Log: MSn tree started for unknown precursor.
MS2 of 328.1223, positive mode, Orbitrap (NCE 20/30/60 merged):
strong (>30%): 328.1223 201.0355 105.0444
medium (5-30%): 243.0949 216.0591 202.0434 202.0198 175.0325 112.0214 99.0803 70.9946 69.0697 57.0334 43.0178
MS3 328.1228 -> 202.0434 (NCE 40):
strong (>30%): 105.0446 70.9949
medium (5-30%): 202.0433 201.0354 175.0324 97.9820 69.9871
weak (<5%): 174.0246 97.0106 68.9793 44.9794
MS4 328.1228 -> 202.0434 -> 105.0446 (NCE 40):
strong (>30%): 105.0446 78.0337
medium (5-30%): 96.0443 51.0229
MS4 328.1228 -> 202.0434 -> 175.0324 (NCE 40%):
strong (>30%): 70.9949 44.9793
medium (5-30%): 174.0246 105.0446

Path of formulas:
C16H18N5OS+ -(C6H10N2O)-> C10H8N3S+ -(C4H3NS)-> C6H5N2+
C16H18N5OS+ -(C6H10N2O)-> C10H8N3S+ -(CHN)-> C9H7N2S+
What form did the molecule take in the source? [M+H]+. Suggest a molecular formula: C16H17N5OS. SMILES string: CCC1(Cn2cc(-c3csc(-c4ccccn4)n3)nn2)COC1.
